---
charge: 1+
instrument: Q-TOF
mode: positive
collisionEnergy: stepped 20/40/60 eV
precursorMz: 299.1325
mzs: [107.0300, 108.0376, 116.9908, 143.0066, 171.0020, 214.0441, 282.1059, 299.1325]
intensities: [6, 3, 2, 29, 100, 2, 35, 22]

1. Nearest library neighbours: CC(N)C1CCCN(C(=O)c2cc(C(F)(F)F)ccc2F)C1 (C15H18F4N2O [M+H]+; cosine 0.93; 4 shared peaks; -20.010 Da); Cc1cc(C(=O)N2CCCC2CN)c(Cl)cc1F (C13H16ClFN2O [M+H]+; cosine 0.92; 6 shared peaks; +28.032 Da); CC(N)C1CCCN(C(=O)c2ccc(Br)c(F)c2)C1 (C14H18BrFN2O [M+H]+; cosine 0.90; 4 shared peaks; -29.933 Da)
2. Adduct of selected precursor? [M+H]+
3. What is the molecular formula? C15H20ClFN2O
4. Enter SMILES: Cc1cc(C(=O)N2CCCC(C(C)N)C2)c(Cl)cc1F
